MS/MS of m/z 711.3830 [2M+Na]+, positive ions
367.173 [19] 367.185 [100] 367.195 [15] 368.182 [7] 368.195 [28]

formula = C17H24N6O2
instrument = Bruker timsTOF Pro 2
collision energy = 60 eV
ccs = 253.6
